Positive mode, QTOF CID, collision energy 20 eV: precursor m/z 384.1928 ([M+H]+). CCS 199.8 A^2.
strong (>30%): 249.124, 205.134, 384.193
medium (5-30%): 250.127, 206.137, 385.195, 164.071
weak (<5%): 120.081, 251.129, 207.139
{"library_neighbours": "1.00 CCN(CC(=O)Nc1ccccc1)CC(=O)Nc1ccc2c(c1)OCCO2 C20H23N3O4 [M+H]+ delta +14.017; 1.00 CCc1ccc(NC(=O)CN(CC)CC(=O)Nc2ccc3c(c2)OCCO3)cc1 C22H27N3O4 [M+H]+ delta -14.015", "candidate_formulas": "C21H25N3O4 (+2.7 ppm), C19H27F2N3OS (+3.2 ppm), C18H29N3O4S (-6.1 ppm); 66 CHNOPSFCl formulas within 10 ppm", "formula": "C21H25N3O4", "fragments": "249.124 C13H17N2O3+; 205.134 C12H17N2O+; 164.071 C9H10NO2+; 120.081 C8H10N+", "groups": "amide, tertiary amine, benzene ring", "smiles": "C1COc2ccc(NC(=O)CN(CC)CC(=O)Nc3ccc(C)cc3)cc2O1"}
